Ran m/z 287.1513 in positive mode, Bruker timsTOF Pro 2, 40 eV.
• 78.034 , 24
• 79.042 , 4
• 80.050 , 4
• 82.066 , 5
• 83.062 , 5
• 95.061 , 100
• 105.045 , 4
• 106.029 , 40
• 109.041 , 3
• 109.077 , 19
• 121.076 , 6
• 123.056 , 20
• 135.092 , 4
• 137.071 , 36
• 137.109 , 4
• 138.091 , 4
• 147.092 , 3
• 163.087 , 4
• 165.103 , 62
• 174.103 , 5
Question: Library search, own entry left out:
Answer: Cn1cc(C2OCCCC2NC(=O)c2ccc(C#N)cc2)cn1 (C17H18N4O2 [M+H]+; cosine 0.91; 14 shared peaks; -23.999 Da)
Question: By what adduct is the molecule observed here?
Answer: [M+H]+
Question: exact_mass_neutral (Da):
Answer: 286.1430
Question: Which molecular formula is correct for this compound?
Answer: C15H18N4O2
Question: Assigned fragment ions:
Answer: 165.103 C9H13N2O+, 137.071 C7H9N2O+, 106.029 C6H4NO+, 95.061 C5H7N2+, 78.034 C5H4N+
Question: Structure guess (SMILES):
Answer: Cn1cc(C2OCCCC2NC(=O)c2ccncc2)cn1
